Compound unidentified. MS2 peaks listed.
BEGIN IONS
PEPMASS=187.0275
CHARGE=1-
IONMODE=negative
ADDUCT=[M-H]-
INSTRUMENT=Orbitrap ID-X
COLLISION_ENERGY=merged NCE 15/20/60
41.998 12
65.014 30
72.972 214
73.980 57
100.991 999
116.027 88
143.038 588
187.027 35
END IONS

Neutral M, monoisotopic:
188.0353
What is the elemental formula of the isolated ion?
C7H8ClN2O2-
Annotate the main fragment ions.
143.038 C6H8ClN2-; 100.991 C3H2ClN2-
Identify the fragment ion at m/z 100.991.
C3H2ClN2-
Which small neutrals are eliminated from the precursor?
CO2 (carbon dioxide) to 143.038
MolecularFormula:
C7H9ClN2O2
DBE:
4
Predicted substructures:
carboxylic acid; pyrazole; aryl chloride
Which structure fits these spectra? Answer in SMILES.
c1(C(=O)O)c(Cl)cnn1C(C)C
